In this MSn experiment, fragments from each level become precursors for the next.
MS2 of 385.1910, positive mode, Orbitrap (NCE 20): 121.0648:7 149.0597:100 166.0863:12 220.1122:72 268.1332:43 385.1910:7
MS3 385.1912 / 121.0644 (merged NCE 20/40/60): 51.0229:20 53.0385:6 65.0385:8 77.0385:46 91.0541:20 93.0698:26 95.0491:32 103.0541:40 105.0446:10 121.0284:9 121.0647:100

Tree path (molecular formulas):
C25H25N2O2+, minus C17H16N2O gives C8H9O+
{"adduct": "[M+H]+", "formula": "C25H24N2O2", "smiles": "CCOc1ccccc1C(=O)NCC(c1ccccc1)c1c[nH]c2ccccc12"}
